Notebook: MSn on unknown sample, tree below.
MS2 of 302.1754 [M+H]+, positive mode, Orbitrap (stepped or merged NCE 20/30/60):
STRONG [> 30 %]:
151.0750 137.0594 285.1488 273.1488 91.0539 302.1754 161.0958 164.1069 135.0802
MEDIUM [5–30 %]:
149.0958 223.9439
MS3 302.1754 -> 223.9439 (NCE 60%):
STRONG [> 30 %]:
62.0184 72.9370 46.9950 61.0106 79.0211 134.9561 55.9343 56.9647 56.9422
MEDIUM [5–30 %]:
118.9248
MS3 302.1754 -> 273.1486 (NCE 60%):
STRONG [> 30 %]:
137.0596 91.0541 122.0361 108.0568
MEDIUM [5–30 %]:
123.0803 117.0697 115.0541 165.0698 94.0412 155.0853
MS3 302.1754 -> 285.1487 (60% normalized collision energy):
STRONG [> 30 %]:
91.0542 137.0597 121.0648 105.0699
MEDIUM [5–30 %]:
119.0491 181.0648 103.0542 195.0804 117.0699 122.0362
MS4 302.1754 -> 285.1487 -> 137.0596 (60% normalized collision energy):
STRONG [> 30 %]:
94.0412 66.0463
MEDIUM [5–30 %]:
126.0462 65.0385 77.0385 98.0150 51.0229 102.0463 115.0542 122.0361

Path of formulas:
C18H24NO3+ -(CH3N)-> C17H21O3+
C18H24NO3+ -(H3N)-> C18H21O3+ -(C10H12O)-> C8H9O2+
{"formula": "C18H23NO3", "smiles": "COC1=CCC2=C(CCNC2Cc2ccc(O)c(OC)c2)C1"}
